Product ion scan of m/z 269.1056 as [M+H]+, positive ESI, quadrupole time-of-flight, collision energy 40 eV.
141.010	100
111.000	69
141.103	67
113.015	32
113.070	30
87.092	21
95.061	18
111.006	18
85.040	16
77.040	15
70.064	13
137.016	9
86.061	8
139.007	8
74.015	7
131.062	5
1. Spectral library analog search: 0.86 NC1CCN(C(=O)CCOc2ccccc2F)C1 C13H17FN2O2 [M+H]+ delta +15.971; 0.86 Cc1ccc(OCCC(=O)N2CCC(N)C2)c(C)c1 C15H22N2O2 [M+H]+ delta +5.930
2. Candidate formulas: C13H17ClN2O2 (+1.7 ppm), C11H16N4O2S (-4.0 ppm), C8H18Cl2N6 (+4.9 ppm); 22 CHNOPSFCl formulas within 10 ppm
3. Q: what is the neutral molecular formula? C13H17ClN2O2
4. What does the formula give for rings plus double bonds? 6
5. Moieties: amide; primary amine; benzene ring; pyrrolidine; aryl chloride
6. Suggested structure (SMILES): NC1CCN(C(=O)CCOc2cccc(Cl)c2)C1
